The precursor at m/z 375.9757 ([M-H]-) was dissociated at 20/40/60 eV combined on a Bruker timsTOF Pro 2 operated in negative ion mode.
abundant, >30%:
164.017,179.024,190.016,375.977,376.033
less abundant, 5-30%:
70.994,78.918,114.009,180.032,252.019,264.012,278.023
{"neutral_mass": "376.9834", "precursor_ion": "C15H11BrN3O2S-", "diagnostic_ions": "78.918 = bromide", "formula": "C15H12BrN3O2S", "rdbe": "11", "groups": "amide, pyridine, furan, thiazole, aryl bromide", "smiles": "Cc1cnc(NC(=O)c2nc(-c3ccco3)sc2C)c(Br)c1"}
